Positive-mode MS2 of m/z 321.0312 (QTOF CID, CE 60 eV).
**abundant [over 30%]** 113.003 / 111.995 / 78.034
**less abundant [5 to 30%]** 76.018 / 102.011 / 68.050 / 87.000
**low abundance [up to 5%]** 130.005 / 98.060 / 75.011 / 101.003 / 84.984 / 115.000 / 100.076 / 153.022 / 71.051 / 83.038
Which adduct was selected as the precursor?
[M+H]+
Determine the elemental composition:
C11H13ClN2O5S
SMILES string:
c1(Cl)cncc(S(=O)(=O)N2CC(OC)CC2C(=O)O)c1
